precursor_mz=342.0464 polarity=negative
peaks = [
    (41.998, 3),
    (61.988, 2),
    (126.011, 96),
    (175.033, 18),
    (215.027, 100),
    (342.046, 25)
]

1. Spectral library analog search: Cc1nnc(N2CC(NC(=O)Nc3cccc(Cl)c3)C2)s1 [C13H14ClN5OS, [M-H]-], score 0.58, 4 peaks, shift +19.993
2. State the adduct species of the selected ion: [M-H]-
3. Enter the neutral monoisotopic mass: 343.0546
4. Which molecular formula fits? C17H14ClN3OS
5. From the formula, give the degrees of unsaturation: 12
6. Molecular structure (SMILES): s1cccc1-c1cc(CNC(=O)Nc2ccccc2Cl)ccn1
7. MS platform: Orbitrap ID-X
8. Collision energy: NCE 15
